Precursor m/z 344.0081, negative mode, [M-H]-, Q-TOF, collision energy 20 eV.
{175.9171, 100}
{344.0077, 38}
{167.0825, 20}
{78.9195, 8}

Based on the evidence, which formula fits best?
C12H16BrN3O2S
Signature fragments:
78.9195 = bromide
Enter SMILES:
CCN1CCCC(NC(=O)Nc2cscc2Br)C1=O
